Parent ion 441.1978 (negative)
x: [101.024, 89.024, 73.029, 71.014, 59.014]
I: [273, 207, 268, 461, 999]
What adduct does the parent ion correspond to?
[M-H]-
Determine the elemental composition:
C18H34O12
Any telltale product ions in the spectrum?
59.014 = acetate or sugar cross-ring ion
Class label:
Fatty acyl glycosides
Please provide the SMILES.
CC(C)C(O)(CO)CCOC1OC(COC2OCC(O)(CO)C2O)C(O)C(O)C1O
Instrument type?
Orbitrap ID-X
Energy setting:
NCE 60
